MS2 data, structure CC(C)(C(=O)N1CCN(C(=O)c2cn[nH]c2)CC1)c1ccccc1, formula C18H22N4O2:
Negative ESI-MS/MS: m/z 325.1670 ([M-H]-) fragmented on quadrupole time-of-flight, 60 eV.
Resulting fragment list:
39.9975 22
136.0516 348
149.0596 258
177.0760 999
Ion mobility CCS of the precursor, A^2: 191.0
